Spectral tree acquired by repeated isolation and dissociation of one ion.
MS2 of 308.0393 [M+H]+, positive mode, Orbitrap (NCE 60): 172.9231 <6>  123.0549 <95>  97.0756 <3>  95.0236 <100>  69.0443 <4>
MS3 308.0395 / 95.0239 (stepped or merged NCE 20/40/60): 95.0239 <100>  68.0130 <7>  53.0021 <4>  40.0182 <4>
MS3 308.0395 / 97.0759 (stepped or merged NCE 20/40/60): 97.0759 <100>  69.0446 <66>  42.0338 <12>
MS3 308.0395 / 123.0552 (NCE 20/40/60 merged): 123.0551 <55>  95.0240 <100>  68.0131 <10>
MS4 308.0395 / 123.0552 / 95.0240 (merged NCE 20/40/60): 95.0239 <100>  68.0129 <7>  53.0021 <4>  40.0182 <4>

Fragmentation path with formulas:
C13H15BrN3O+, minus C9H12BrN gives C4H3N2O+
C13H15BrN3O+, minus C8H6BrNO gives C5H9N2+
C13H15BrN3O+, minus C7H8BrN gives C6H7N2O+, minus C2H4 gives C4H3N2O+
Which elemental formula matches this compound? C13H14BrN3O
Q: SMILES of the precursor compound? CCn1cc(C(=O)Nc2ccc(Br)c(C)c2)cn1
